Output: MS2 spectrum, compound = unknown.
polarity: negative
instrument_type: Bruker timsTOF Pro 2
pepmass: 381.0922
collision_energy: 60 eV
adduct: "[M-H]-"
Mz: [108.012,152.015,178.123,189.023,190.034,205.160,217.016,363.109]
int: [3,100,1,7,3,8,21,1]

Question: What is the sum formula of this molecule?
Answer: C17H19FN2O5S
Question: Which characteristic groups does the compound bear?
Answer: amide, sulfonamide, benzene ring, furan, aryl fluoride
Question: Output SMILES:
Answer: CN(C)S(=O)(=O)c1cc(C(=O)Nc2ccc(F)cc2OCC2CC2)co1
